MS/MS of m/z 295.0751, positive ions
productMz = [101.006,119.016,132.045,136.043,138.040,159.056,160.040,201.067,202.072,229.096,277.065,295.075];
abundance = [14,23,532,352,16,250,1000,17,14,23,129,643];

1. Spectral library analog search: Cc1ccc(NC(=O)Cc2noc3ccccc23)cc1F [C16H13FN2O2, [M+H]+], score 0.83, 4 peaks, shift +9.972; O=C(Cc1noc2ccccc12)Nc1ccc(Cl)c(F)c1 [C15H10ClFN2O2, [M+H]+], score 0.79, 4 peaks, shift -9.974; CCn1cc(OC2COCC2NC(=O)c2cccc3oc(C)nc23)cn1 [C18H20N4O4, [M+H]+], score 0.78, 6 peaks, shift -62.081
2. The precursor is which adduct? [M+H]+
3. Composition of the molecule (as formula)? C13H14N2O4S
4. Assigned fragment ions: 160.040 C9H6NO2+; 136.043 C4H10NO2S+; 132.045 C8H6NO+
5. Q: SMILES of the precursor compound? O=C(Cc1noc2ccccc12)NC1CCS(=O)(=O)C1
6. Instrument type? Bruker timsTOF Pro 2
7. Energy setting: 20 eV
8. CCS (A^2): 166.0
